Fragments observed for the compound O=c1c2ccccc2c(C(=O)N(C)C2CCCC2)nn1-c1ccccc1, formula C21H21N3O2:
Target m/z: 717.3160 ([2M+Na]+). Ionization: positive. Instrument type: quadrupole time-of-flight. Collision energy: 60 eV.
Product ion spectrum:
147.119 5
162.091 11
225.063 3
225.069 3
249.066 4 C15H9N2O2+
370.153 100 C21H21N3NaO2+
